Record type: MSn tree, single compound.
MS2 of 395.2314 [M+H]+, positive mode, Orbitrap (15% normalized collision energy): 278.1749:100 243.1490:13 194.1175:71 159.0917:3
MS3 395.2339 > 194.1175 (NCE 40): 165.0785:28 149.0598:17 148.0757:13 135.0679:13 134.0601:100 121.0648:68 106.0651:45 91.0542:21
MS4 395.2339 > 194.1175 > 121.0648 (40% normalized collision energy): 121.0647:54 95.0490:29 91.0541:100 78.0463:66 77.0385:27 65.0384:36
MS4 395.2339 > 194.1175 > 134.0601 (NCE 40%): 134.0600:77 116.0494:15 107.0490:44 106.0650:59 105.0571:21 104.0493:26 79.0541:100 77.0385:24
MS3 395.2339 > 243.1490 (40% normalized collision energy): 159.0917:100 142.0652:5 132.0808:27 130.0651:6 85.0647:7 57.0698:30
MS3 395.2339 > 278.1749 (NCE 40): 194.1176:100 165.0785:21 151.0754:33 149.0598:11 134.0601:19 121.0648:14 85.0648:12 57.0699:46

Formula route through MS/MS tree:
C24H31N2O3+ -(C13H15NO)-> C11H16NO2+ -(C3H7NO)-> C8H9O+
C24H31N2O3+ -(C13H15NO)-> C11H16NO2+ -(C3H8O)-> C8H8NO+
C24H31N2O3+ -(C9H12O2)-> C15H19N2O+
C24H31N2O3+ -(C8H7N)-> C16H24NO3+
FORMULA	C24H30N2O3
SMILES	CCOc1ccc(C(CNC(=O)CC(C)C)c2c[nH]c3ccccc23)cc1OC
